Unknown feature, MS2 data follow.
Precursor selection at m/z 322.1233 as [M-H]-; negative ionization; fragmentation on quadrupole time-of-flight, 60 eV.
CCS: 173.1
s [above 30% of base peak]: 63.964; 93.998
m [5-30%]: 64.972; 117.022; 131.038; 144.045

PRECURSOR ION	C15H20N3O3S-
FORMULA	C15H21N3O3S
RDBE	7
SMILES	CNS(=O)(=O)C1CCCN(Cc2ccc(C#N)c(OC)c2)C1
NAME	1-[(4-cyano-3-methoxyphenyl)methyl]-N-methylpiperidine-3-sulfonamide
